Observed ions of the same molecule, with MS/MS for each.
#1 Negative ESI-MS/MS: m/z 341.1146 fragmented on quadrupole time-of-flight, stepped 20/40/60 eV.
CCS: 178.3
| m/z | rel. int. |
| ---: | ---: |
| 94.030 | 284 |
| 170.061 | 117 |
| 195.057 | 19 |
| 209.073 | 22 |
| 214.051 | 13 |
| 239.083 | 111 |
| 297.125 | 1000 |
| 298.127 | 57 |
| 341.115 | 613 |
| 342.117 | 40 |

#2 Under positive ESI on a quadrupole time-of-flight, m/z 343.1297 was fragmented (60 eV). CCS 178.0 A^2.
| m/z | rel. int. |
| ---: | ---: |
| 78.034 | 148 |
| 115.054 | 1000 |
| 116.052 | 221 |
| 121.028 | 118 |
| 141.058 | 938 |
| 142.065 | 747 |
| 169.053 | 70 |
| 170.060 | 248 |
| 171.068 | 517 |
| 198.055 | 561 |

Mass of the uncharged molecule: 342.1219 from 341.1146 as [M-H]-, 342.1224 from 343.1297 as [M+H]+.
1. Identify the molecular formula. C18H18N2O5
2. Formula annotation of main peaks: from the [M-H]- precursor, 297.125 C17H17N2O3-; 239.083 C14H11N2O2-; 170.061 C11H8NO-; 94.030 C5H4NO-
3. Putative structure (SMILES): O=C(O)CC1COCCN1C(=O)c1ccc(Oc2cccnc2)cc1
